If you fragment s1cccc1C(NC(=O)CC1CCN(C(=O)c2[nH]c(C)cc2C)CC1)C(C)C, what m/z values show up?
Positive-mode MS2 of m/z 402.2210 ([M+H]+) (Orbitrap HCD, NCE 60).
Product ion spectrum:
above 30% of base peak | 97.0102, 139.0571
5-30% | 55.0539, 82.0647, 111.0259, 122.0595, 126.0908
below 5% | 105.0694
